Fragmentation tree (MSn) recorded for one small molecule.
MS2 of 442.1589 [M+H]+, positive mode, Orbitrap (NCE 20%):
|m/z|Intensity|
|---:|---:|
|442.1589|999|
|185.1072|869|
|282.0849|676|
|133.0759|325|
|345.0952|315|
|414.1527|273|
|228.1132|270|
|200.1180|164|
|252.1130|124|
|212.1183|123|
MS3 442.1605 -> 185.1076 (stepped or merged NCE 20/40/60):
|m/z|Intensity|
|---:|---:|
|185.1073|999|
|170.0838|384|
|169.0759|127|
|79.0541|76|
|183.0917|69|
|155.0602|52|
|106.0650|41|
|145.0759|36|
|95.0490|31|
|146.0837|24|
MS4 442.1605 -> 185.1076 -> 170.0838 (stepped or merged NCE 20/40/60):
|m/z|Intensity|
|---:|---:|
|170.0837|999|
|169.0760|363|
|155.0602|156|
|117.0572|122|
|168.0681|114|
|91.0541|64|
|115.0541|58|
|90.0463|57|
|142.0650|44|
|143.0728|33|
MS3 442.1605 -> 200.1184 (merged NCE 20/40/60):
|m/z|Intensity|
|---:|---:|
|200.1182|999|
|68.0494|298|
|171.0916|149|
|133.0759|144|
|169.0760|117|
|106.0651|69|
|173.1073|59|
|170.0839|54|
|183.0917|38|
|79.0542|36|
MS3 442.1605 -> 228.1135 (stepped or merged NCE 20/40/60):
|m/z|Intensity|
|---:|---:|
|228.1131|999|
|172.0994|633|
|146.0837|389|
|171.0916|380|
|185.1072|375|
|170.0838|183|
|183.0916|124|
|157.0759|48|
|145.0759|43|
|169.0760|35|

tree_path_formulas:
C21H19F3N7O+ -(C9H6F3N5O)-> C12H13N2+ -(CH3)-> C11H10N2+
C21H19F3N7O+ -(C9H5F3N4O)-> C12H14N3+
C21H19F3N7O+ -(C8H5F3N4)-> C13H14N3O+
FORMULA: C21H18F3N7O
SMILES: c1(C)ccc2nc(C3CCCN3C(=O)c3cn(-c4ccc(C(F)(F)F)cn4)nn3)[nH]c2c1
